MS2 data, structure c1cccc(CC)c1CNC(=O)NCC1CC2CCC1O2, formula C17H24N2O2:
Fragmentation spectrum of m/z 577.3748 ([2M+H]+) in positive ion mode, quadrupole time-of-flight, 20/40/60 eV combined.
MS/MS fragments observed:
Mz 91.0548 Int 2 "C7H7+"
Mz 93.0690 Int 9 "C7H9+"
Mz 110.0964 Int 17 "C7H12N+"
Mz 111.0814 Int 8 "C7H11O+"
Mz 119.0868 Int 28 "C9H11+"
Mz 128.1078 Int 58 "C7H14NO+"
Mz 289.1915 Int 100 "C17H25N2O2+"
Collision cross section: 247.3
